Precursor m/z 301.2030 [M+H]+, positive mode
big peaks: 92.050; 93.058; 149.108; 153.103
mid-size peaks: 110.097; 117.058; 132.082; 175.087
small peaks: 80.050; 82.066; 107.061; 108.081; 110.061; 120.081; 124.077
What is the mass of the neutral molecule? 300.1950. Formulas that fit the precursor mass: C17H24N4O (+2.4 ppm), C12H24F4N4 (+6.7 ppm), C16H28O5 (+6.8 ppm), C10H21FN10 (+7.5 ppm); 11 CHNOPSFCl formulas within 10 ppm. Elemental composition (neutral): C17H24N4O. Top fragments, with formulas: 153.103 C8H13N2O+; 149.108 C9H13N2+; 92.050 C6H6N+. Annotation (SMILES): O=C(NC1CC12CCNCC2)N(Cc1ccccn1)C1CC1. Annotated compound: 3-{6-azaspiro[2.5]octan-1-yl}-1-cyclopropyl-1-[(pyridin-2-yl)methyl]urea. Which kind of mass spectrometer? Bruker timsTOF Pro 2. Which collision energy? 40 eV. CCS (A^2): 170.0.
